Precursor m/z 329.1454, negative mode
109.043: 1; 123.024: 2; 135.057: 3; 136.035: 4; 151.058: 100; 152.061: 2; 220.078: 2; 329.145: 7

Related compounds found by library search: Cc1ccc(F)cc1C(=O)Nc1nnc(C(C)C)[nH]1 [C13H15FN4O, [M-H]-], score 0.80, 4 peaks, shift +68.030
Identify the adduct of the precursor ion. [M-H]-
What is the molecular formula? C17H22N4OS
For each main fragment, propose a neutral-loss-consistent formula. 151.058 C9H11S-, 136.035 C8H8S-
Functional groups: amide; thiophene
Canonical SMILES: CC1CCc2c(C(=O)NC(C)c3nnc4n3CCC4)csc2C1
Instrument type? Bruker timsTOF Pro 2
CE: 40 eV
Collision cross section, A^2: 185.8
